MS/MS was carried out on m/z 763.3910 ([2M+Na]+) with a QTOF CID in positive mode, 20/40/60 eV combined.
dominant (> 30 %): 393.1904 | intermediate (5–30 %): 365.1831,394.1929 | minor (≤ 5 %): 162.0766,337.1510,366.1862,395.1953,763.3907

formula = C20H26N4O3
rdbe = 10
